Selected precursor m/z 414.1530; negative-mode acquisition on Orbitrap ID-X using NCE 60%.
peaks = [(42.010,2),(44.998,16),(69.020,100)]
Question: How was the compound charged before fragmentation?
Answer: [M+HCOO]-
Question: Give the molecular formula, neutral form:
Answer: C17H19N7O3
Question: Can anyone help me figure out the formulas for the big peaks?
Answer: 69.020 CHN4-
Question: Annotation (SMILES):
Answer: CC12CCC(=O)N1c1ccccc1C(=O)N2CC(=O)NCCn1ncnn1
